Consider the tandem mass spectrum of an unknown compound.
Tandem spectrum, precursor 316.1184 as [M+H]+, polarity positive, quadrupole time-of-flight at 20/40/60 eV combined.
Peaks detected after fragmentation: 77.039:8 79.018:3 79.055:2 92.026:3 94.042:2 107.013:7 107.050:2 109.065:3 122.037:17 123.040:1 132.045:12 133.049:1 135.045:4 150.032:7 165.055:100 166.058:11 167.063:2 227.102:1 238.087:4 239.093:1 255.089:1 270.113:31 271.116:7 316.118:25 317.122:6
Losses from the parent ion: CH2O2 (formic acid (or H2O + CO)) to 270.113
Neutral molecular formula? C17H17NO5
Groups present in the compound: carboxylic acid; amide; methoxy; benzene ring
Give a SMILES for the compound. C(C(=O)O)c1cccc(NC(=O)c2ccc(OC)cc2OC)c1
